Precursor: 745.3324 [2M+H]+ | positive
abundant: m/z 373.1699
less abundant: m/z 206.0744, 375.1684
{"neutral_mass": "372.1620", "formula": "C19H24N4O2S", "rdbe": "10", "smiles": "CC(=O)NC1(C(=O)Nc2ccc(Sc3nccn3C)cc2)CCCCC1", "name": "1-acetamido-N-{4-[(1-methyl-1H-imidazol-2-yl)sulfanyl]phenyl}cyclohexane-1-carboxamide", "instrument": "Bruker timsTOF Pro 2", "collision_energy": "40 eV", "ccs": "274.0"}
